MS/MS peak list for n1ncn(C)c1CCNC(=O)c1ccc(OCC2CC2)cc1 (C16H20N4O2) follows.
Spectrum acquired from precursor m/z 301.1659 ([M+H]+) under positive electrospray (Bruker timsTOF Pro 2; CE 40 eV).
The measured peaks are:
175.076(4) = C11H11O2+
121.029(100) = C7H5O2+
110.072(27) = C5H8N3+
93.034(6) = C6H5O+
Collision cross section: 181.3
